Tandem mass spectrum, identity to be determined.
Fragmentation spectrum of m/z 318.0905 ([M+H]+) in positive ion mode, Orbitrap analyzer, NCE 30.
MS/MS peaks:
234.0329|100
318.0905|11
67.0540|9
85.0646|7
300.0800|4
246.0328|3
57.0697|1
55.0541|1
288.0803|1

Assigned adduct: [M+H]+. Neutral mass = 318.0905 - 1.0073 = 317.0832 Da.
Of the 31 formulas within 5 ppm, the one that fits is C15H15N3O3S (-0.6 ppm, RDBE 10).
Product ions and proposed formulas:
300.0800 C15H14N3O2S+, loss of water (H2O)
234.0329 C10H8N3O2S+, loss of C5H8O
85.0646 C5H9O+, loss of C10H7N3O2S
67.0540 C5H7+, loss of C10H9N3O3S
Structural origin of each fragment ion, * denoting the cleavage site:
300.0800 *CCCC(*)Cn1c(=O)c2c3cccnc3sc2n(C)c1=O
234.0329 *n1c(=O)c2c3cccnc3sc2n(C)c1=O
85.0646 *CC1CCCO1
Taken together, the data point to Cn1c(=O)n(CC2CCCO2)c(=O)c2c3cccnc3sc21 (C15H15N3O3S).
